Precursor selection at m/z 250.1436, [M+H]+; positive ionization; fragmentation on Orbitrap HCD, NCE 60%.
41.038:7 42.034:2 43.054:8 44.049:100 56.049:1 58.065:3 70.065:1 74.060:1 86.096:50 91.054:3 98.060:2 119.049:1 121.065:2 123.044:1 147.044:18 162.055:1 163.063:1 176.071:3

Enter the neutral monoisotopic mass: 249.1365. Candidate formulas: C12H21F2NS (+0.2 ppm), C14H19NO3 (-0.7 ppm), C9H20ClN5O (+2.8 ppm), C7H19N7OS (-3.4 ppm), C8H20N5O2P (+3.5 ppm). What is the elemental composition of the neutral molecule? C14H19NO3. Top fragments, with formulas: 147.044 C9H7O2+, 91.054 C7H7+, 86.096 C5H12N+, 58.065 C3H8N+, 44.049 C2H6N+, 43.054 C3H7+, 41.038 C3H5+. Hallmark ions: 91.054 = benzyl/tropylium. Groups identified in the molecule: phenol; tertiary amine; benzene ring; morpholine. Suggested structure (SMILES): CCCN1CCOC2c3cc(O)ccc3OCC21. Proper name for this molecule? (4aR,10bR)-rel-4-Propyl-2,3,4,4a,5,10b-hexahydrochromeno[4,3-b][1,4]oxazin-9-ol.
